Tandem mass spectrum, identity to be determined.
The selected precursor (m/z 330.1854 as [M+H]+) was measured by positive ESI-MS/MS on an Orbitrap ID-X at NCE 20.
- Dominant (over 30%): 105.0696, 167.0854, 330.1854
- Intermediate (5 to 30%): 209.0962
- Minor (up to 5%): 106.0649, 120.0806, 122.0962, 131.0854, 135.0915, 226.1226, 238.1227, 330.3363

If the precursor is [M+H]+, then M = 330.1854 - 1.0073 = 329.1781 Da.
Formula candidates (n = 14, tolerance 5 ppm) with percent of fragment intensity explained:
C15H25ClFN5 -0.4 ppm, 74%
C23H23NO +0.5 ppm, 99%
C20H24FNO2 -3.0 ppm, 99%
Fragment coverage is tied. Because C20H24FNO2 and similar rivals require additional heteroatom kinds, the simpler C23H23NO is chosen (+0.5 ppm; RDBE 13).
Observed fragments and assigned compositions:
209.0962 C15H13O+, loss of C8H11N
167.0854 C13H11+, loss of C10H13NO
105.0696 C8H9+, loss of C15H15NO
Each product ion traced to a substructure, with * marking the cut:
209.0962 *C(=O)CC(c1ccccc1)c1ccccc1
167.0854 *C(c1ccccc1)c1ccccc1
105.0696 *Cc1ccc(C)cc1
So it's Cc1ccc(CNC(=O)CC(c2ccccc2)c2ccccc2)cc1, which fits C23H23NO.
